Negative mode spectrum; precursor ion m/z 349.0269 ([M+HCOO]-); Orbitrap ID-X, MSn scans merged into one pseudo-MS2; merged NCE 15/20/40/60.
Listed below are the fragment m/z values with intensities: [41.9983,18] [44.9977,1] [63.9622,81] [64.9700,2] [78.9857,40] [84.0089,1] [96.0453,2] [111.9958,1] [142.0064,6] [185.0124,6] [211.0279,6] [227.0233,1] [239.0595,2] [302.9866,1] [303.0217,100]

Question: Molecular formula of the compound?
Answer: C11H13ClN2O4S
Question: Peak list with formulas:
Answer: 303.0217 C11H12ClN2O4S-, 211.0279 C9H8ClN2O2-, 185.0124 C7H6ClN2O2-, 142.0064 C6H5ClNO-, 78.9857 CH3O2S-, 63.9622 O2S-, 41.9983 CNO-
Question: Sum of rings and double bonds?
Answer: 6
Question: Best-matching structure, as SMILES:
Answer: COc1ncc(C(=O)NC2CCS(=O)(=O)C2)cc1Cl
Question: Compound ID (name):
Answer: 5-chloro-N-(1,1-dioxo-1lambda6-thiolan-3-yl)-6-methoxypyridine-3-carboxamide
